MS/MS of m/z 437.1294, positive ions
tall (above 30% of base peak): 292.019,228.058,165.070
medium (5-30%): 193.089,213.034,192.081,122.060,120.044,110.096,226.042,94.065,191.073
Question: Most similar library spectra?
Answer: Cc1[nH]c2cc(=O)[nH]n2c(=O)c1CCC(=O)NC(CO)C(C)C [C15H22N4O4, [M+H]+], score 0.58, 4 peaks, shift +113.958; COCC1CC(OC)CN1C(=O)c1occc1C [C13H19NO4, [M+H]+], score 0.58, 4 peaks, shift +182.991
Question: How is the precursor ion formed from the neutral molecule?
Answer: [M+H]+
Question: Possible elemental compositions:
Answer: C25H19F3N2S (0.0 ppm), C21H25ClN2O4S (-0.5 ppm), C18H29Cl2F3O2S (+0.9 ppm), C17H24O13 (+1.0 ppm), C18H25FO9S (+4.1 ppm); 133 CHNOPSFCl formulas within 5 ppm
Question: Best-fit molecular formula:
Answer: C21H25ClN2O4S
Question: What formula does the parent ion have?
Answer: C21H26ClN2O4S+
Question: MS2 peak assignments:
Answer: 292.019 C14H11ClNO2S+; 228.058 C14H11ClN+; 226.042 C14H9ClN+; 192.081 C14H10N+; 165.070 C13H9+; 110.096 C7H12N+
Question: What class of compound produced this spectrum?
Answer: Fatty acids and conjugates
Question: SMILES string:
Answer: C(CCCNC1c2ccccc2N(C)S(=O)(=O)c2cc(Cl)ccc21)CCC(=O)O
Question: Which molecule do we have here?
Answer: Tianeptine
Question: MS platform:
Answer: Orbitrap ID-X, MSn scans merged into one pseudo-MS2
Question: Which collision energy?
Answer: stepped or merged NCE 20/30/40/60
